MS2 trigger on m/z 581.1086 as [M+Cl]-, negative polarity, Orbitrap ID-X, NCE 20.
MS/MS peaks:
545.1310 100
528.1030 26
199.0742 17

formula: C25H22ClF3N6O3
precursor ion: C25H22Cl2F3N6O3-
fragments: 545.1310 C25H21ClF3N6O3-
class: Carboxylic acids and derivatives / Amino acids, peptides, and analogues
groups: carboxylic acid, primary amine, benzene ring, pyrazole, pyrimidine, trifluoromethyl, aryl chloride
smiles: Cc1ccn(-c2cc(Cl)ccc2C(Oc2cc(-c3ccc(CC(N)C(=O)O)cc3)nc(N)n2)C(F)(F)F)n1
name: Telotristat
